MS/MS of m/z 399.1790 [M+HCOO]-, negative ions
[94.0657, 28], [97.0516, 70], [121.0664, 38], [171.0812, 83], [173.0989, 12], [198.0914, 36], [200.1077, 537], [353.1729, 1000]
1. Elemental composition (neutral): C18H22N6O2
2. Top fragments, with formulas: 353.1729 C18H21N6O2-, 200.1077 C13H14NO-, 171.0812 C12H11O-, 121.0664 C8H9O-, 97.0516 C3H5N4-
3. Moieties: urea, benzene ring, piperidine
4. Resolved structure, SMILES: Cn1nnnc1CCNC(=O)N1CCC2(C=Cc3ccccc3O2)CC1
5. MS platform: Bruker timsTOF Pro 2
6. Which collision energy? stepped 20/40/60 eV
7. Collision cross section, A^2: 199.9
